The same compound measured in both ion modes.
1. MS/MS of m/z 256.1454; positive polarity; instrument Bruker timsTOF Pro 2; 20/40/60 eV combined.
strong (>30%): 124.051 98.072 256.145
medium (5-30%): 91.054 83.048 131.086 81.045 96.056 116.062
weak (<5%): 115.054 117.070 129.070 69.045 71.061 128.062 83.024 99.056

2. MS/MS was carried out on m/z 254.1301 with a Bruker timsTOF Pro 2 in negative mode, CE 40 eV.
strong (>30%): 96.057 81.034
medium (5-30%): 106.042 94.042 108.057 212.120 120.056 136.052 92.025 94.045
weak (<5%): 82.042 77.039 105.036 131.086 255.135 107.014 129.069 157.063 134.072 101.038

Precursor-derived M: 255.1381 from 256.1454 as [M+H]+; 255.1374 from 254.1301 as [M-H]-.
Formula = C15H17N3O
Fragments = from the [M-H]- precursor, 108.057 C5H6N3-; 106.042 C5H4N3-; 96.057 C4H6N3-; 94.042 C4H4N3-; 81.034 C5H5O-
Smiles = Cn1nccc1NC(=O)CC1CC1c1ccccc1
